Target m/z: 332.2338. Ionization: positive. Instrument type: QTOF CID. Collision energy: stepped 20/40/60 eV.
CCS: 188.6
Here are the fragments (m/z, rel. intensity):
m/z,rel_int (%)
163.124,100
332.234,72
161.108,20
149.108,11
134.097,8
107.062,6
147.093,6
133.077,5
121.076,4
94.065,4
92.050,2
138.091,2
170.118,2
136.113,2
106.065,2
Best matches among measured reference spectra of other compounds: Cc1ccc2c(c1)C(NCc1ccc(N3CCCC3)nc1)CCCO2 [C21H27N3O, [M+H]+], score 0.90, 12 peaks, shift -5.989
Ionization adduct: [M+H]+
Monoisotopic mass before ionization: 331.2260
Formula: C19H29N3O2
Assign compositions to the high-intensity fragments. 163.124 C10H15N2+, 161.108 C10H13N2+, 149.108 C9H13N2+, 134.097 C9H12N+, 107.062 C6H7N2+
Structure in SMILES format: COC1CCC2OCCN(Cc3ccc(N4CCCC4)nc3)C2C1
